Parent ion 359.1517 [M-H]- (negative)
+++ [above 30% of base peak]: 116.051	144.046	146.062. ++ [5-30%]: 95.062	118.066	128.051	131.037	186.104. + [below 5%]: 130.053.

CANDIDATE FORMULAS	C21H20N4O2 (+1.0 ppm), C13H30ClFN4S2 (+1.5 ppm), C9H23F2N8O3P (-2.5 ppm), C14H17FN10O (+5.3 ppm); 77 CHNOPSFCl formulas within 10 ppm
FORMULA	C21H20N4O2
FRAGMENTS	146.062 C9H8NO-; 144.046 C9H6NO-; 116.051 C8H6N-
SMILES	Cc1cc(C)n(-c2cccc(NC(=O)C3CC(=O)Nc4ccccc43)c2)n1
INSTRUMENT	Bruker timsTOF Pro 2
COLLISION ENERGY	60 eV
CCS	195.2
